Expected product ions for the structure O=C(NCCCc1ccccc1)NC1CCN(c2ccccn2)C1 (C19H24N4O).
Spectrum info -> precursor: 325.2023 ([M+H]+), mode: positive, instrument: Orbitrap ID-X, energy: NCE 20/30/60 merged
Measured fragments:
large: 147.0915 [C9H11N2+] 164.1182 [C9H14N3+] 190.0975 [C10H12N3O+]
medium: 91.0539 [C7H7+] 96.0441 [C5H6NO+] 107.0601 [C6H7N2+] 119.0601 [C7H7N2+] 132.0680 [C8H8N2+] 145.0758 [C9H9N2+] 325.2027 [C19H25N4O+]
small: 118.0649 [C8H8N+] 130.0649 [C9H8N+] 162.0662 [C8H8N3O+] 162.1026 [C9H12N3+] 172.0869 [C10H10N3+]
